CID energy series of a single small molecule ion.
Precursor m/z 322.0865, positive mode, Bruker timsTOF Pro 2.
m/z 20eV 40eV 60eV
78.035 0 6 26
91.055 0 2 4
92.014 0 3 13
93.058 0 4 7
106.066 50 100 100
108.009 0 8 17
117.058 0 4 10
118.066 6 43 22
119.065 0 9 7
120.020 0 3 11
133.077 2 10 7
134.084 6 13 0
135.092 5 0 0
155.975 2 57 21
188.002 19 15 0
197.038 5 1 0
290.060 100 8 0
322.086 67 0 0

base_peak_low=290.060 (C13H12N3O3S+); base_peak_high=106.066 (C7H8N+)
Which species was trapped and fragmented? [M+H]+. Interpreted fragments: 290.060 C13H12N3O3S+, 188.002 C6H6NO4S+, 155.975 C5H2NO3S+, 134.084 C8H10N2+, 133.077 C8H9N2+, 118.066 C8H8N+, 117.058 C8H7N+, 108.009 C5H2NO2+. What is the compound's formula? C14H15N3O4S. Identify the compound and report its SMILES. COC(=O)c1cc(S(=O)(=O)N2CC(c3ccccn3)C2)c[nH]1. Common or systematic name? methyl 4-{[3-(pyridin-2-yl)azetidin-1-yl]sulfonyl}-1H-pyrrole-2-carboxylate.
